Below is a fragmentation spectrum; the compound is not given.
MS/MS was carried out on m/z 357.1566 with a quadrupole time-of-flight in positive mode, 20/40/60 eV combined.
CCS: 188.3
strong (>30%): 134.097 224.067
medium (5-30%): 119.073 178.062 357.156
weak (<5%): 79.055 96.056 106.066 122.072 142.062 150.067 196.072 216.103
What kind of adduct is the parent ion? [M+H]+. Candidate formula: C18H20N4O4. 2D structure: CCc1ccc(N2CC(C(=O)Nc3ccn(CC(=O)O)n3)CC2=O)cc1.
